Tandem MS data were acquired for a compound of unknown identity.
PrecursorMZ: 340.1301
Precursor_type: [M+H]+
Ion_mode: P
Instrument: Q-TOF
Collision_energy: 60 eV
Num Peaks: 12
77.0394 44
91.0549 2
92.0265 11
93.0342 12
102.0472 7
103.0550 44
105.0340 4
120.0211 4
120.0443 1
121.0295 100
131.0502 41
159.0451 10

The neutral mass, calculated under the [M+H]+ assumption, is 340.1301 - 1.0073 = 339.1228 Da.
Mass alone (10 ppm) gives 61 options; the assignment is C18H17N3O4, error +2.7 ppm, RDBE 12.
Peak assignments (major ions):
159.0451 C10H7O2+, loss of C8H11N3O2
131.0502 C9H7O+, loss of C9H11N3O3
121.0295 C7H5O2+, loss of C11H13N3O2
103.0550 C8H7+, loss of C10H11N3O4
102.0472 C8H6+, loss of C10H12N3O4
93.0342 C6H5O+, loss of C12H13N3O3
77.0394 C6H5+, loss of C12H13N3O4; phenyl
Conclusion: methyl 5-[4-(prop-2-yn-1-yloxy)benzoyl]-1H,4H,5H,6H,7H-pyrazolo[4,3-c]pyridine-3-carboxylate, C18H17N3O4, [nH]1nc(C(=O)OC)c2c1CCN(C(=O)c1ccc(OCC#C)cc1)C2.
